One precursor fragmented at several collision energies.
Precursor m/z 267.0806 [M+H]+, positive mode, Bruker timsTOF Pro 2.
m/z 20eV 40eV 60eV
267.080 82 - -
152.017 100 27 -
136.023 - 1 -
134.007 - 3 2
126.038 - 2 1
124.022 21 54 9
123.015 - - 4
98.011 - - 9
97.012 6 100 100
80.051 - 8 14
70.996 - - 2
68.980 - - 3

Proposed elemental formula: C12H14N2O3S
Canonical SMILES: O=C(O)CN(C(=O)c1scnc1C1CC1)C1CC1
